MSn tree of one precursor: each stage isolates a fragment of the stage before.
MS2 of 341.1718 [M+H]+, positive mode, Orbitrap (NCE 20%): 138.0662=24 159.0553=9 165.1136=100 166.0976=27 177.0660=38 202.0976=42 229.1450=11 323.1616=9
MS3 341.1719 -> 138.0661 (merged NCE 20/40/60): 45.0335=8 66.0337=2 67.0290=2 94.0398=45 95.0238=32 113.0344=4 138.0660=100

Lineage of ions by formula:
C17H21N6O2+ -(C11H13N3O)-> C6H8N3O+
FORMULA: C17H20N6O2
SMILES: CCN(CCNC(=O)c1ccn[nH]1)C(=O)c1cc(C)cc2cn[nH]c12
